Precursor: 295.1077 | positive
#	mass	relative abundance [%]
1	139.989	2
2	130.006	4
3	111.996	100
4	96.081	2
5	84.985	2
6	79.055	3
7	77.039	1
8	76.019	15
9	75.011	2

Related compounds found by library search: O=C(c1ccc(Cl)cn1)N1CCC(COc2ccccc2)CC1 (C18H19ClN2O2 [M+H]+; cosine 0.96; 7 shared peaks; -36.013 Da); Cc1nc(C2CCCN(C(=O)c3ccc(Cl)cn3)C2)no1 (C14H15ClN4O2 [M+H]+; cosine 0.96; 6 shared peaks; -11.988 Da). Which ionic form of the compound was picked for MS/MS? [M+H]+. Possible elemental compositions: C12H15ClN6O (+2.8 ppm), C12H14F4N2O2 (+4.4 ppm), C10H19FN4OS2 (+6.8 ppm), C9H18F4N2O2S (-7.1 ppm), C11H16F2N2O5 (-7.8 ppm); 40 CHNOPSFCl formulas within 10 ppm. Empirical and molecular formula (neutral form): C12H15ClN6O. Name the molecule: 5-chloro-N-[3-(1H-1,2,3,4-tetrazol-5-yl)pentan-3-yl]pyridine-2-carboxamide. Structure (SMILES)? CCC(CC)(NC(=O)c1ccc(Cl)cn1)c1nnn[nH]1. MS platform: Bruker timsTOF Pro 2. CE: 60 eV.
